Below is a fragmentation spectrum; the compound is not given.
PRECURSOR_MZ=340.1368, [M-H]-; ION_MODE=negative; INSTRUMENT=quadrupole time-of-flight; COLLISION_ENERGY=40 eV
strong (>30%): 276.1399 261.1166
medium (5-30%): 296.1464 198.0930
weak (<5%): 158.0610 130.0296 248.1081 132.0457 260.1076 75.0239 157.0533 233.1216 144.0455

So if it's [M-H]-, the molecule itself is 340.1368 + 1.0073 = 341.1441 Da.
Mass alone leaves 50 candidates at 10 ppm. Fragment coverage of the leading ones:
C17H21F2NO4 +0.6 ppm, 99%
C20H23NO2S -2.6 ppm, 100%
C20H20FNO3 +4.0 ppm, 100%
C14H21FN5O2P +7.0 ppm, 100%
C23H19NO2 +7.3 ppm, 100%
In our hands C20H20FNO3 and C23H19NO2 covered the product ions equally; we went with C20H20FNO3 (+4.0 ppm, RDBE 11).
Here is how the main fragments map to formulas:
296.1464 C19H19FNO-, loss of carbon dioxide (CO2)
276.1399 C19H18NO-, loss of CHFO2
198.0930 C10H13FNO2-, loss of C10H6O
158.0610 C10H8NO-, loss of C10H11FO2
Substructure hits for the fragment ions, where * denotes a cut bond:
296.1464 *c1ccc(C(=O)N2CCCC(C)(c3ccccc3)C2)c(F)c1
276.1399 *c1ccc(C(=O)N2CCCC(C)(c3ccccc3)C2)c(*)c1
Hit: 3-fluoro-4-(3-methyl-3-phenylpiperidine-1-carbonyl)benzoic acid, C20H20FNO3, CC1(c2ccccc2)CCCN(C(=O)c2ccc(C(=O)O)cc2F)C1
